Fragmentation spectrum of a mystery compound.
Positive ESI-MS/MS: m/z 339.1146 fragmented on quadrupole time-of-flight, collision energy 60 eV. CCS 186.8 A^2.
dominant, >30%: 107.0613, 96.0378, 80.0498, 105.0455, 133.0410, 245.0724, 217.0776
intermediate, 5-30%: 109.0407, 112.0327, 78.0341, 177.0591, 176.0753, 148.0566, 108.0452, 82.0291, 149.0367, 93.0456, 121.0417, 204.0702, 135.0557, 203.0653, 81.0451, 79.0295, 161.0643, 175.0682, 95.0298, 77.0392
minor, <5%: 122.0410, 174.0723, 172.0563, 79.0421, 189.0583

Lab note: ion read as [M+H]+, so M = 339.1146 - 1.0073 = 338.1073 Da.
Candidates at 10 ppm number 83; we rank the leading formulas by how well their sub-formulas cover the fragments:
C12H15FN8OS -0.1 ppm, 100%
C19H15FN2O3 +1.9 ppm, 100%
C14H16ClFN6O +4.5 ppm, 100%
C9H16F2N8O2S -3.5 ppm, 96%
C9H13F3N8O3 +3.1 ppm, 95%
Result: C19H15FN2O3 (+1.9 ppm, RDBE 13). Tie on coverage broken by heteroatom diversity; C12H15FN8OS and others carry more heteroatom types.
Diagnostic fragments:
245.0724 C13H10FN2O2+, loss of C6H6O
217.0776 C12H10FN2O+, loss of C7H6O2
176.0753 C10H9FN2+, loss of C9H7O3
112.0327 C6H5FO+, loss of C13H11N2O2
96.0378 C6H5F+, loss of C13H11N2O3
80.0498 C5H6N+, loss of C14H10FNO3
78.0341 C5H4N+, loss of C14H12FNO3
Parts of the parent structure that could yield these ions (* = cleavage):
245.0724 *CC(=O)Nc1ccc(Oc2ccc(F)cc2)nc1
112.0327 *Oc1ccc(F)cc1
96.0378 *c1ccc(F)cc1
80.0498 *c1ccc(*)nc1
The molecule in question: N-[6-(4-fluorophenoxy)pyridin-3-yl]-2-phenoxyacetamide (C19H15FN2O3), SMILES C(Oc1ccccc1)C(=O)Nc1ccc(Oc2ccc(F)cc2)nc1.
